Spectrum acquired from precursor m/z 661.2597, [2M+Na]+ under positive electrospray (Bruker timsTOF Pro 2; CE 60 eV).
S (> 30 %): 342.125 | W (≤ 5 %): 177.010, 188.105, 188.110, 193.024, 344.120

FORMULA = C16H21N3O2S
PRECURSOR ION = C32H42N6NaO4S2+
FRAGMENTS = 188.105 C10H15NNaO+; 177.010 C6H6N2NaOS+
RDBE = 8
GROUPS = phenol, urea, benzene ring, thiazole
SMILES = Cc1csc(CNC(=O)NC(C)CCc2ccc(O)cc2)n1
